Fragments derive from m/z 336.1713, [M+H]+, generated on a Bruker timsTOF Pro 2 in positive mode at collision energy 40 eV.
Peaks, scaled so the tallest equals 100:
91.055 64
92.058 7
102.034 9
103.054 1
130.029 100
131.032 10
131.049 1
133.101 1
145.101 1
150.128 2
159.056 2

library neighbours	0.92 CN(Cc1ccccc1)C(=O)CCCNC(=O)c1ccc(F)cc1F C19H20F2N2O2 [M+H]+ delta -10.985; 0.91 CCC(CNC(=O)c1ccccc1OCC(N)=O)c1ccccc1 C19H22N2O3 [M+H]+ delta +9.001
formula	C20H21N3O2
precursor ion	C20H22N3O2+
diagnostic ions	91.055 = benzyl/tropylium
smiles	CC(CCc1ccccc1)NC(=O)CNC(=O)c1ccc(C#N)cc1
name	2-[(4-cyanophenyl)formamido]-N-(4-phenylbutan-2-yl)acetamide
